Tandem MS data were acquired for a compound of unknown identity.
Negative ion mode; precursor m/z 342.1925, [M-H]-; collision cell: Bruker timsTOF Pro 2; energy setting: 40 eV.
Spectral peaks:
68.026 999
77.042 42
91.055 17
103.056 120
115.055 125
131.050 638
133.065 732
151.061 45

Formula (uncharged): C18H25N5O2. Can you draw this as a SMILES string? CC(Cn1cncn1)NC(=O)N1CCOC(CCc2ccccc2)C1.
